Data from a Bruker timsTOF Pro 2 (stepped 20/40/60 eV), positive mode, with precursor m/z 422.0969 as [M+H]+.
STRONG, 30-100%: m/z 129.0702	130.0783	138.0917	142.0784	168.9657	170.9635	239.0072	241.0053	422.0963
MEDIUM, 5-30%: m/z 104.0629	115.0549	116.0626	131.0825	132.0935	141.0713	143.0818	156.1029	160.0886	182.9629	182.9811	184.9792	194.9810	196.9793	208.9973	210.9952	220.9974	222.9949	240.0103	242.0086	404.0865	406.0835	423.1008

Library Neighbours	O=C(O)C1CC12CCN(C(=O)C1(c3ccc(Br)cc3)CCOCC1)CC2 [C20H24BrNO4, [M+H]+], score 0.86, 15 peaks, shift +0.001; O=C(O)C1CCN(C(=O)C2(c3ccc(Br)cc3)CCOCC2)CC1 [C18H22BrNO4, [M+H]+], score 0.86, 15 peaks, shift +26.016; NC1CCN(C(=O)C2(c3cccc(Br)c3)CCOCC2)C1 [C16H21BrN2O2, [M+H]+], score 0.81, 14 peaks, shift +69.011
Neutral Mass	421.0889
Formula	C20H24BrNO4
Smiles	C(=O)(O)C1CC12CCN(C(=O)C1(c3cccc(Br)c3)CCOCC1)CC2
